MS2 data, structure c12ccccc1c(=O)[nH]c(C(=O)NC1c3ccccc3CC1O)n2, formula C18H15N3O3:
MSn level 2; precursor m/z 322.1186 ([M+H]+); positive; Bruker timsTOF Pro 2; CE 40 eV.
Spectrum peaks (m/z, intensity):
79.054 = 4% C6H7+
91.054 = 5% C7H7+
105.070 = 24% C8H9+
115.055 = 9% C9H7+
133.065 = 50% C9H9O+
145.040 = 100% C8H5N2O+
173.035 = 10% C9H5N2O2+
190.062 = 14% C9H8N3O2+
CCS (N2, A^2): 179.2
